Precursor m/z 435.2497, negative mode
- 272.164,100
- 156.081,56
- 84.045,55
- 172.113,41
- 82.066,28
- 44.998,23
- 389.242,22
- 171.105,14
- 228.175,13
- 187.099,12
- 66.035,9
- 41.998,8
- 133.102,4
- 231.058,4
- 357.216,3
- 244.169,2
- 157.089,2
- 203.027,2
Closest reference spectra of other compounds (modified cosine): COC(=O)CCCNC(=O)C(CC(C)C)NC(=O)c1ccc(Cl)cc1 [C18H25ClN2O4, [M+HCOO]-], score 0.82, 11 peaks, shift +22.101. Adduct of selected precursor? [M+HCOO]-. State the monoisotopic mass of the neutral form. 390.2519. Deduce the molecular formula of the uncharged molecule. C22H34N2O4. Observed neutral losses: CH2O2 (formic acid from the adduct) to 389.242. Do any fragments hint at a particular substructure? 41.998 = cyanate. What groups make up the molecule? ester, amide, methoxy, benzene ring. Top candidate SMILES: COC(=O)CCCNC(=O)C(CC(C)C)NC(=O)c1ccc(C(C)(C)C)cc1. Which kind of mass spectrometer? Orbitrap ID-X, MSn scans merged into one pseudo-MS2. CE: stepped or merged NCE 15/20/40/60.
